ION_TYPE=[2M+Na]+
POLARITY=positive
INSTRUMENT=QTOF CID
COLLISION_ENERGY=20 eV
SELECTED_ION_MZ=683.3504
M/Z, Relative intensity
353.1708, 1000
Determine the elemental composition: C16H22N6O2
Note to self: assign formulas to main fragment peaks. 353.1708 C16H22N6NaO2+
